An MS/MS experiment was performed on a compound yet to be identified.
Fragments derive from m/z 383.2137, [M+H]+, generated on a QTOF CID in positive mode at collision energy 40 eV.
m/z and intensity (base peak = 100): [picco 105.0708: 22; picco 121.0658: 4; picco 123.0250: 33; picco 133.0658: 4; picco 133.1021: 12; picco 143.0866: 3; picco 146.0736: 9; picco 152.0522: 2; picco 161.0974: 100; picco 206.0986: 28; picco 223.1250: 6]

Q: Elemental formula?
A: C23H27FN2O2
Q: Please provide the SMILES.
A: Cc1ccc2c(c1)C(NC1CCN(C(=O)c3ccccc3F)CC1)CCCO2
